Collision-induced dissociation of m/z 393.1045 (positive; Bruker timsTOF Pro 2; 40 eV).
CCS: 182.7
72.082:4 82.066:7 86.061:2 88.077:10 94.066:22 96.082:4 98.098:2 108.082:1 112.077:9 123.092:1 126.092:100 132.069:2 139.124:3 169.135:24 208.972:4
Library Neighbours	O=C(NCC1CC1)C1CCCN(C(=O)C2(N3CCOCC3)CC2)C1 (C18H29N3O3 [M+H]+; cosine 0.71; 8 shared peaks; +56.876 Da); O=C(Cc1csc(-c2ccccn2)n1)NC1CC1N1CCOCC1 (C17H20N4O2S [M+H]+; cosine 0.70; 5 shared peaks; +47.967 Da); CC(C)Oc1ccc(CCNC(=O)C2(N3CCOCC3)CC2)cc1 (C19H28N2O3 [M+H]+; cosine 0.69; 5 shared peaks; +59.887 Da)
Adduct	[M+H]+
Formula	C16H21BrN6O
Fragments	169.135 C9H17N2O+, 126.092 C7H12NO+, 94.066 C6H8N+
Rdbe	9
Smiles	CN1CCC2OCCN(Cc3nnnn3-c3ccccc3Br)C2C1
